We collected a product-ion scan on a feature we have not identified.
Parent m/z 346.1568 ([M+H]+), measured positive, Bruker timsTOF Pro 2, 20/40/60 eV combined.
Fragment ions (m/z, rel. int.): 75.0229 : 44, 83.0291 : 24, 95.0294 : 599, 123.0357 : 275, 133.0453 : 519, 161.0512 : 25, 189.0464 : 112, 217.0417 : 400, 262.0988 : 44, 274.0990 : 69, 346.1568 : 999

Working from [M+H]+: M = 346.1568 - 1.0073 = 345.1495 Da.
Formula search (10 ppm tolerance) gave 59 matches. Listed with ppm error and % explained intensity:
C11H20FN9OS -0.1 ppm, 95%
C15H21F2N3O4 -1.4 ppm, 88%
C18H20FN3O3 +1.9 ppm, 100%
Selected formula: C18H20FN3O3 (error +1.9 ppm, RDBE 10).
How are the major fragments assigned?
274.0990 C14H13FN3O2+, loss of C4H8O
262.0988 C13H13FN3O2+, loss of C5H8O
217.0417 C11H6FN2O2+, loss of C7H15NO
189.0464 C10H6FN2O+, loss of C8H15NO2
95.0294 C6H4F+, loss of C12H17N3O3
75.0229 C6H3+, loss of C12H18FN3O3
Structure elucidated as CCN(CC1CCOC1)C(=O)c1ccc(=O)n(-c2ccc(F)cc2)n1; its formula is C18H20FN3O3.
